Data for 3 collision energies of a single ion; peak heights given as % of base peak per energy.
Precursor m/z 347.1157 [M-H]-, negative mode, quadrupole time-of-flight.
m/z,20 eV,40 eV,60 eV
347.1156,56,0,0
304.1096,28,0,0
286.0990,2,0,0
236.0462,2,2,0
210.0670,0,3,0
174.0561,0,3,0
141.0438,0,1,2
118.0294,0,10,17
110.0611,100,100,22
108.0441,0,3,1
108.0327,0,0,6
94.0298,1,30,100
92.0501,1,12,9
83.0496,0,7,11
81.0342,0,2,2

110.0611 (C6H8NO-) rules the low-energy spectrum, and 94.0298 (C5H4NO-) rules the high-energy one.
Formula: C19H16N4O3
Name: 1-[6-(3-cyanophenoxy)pyridin-3-yl]-3-[(furan-2-yl)methyl]-3-methylurea
Smiles: CN(Cc1ccco1)C(=O)Nc1ccc(Oc2cccc(C#N)c2)nc1
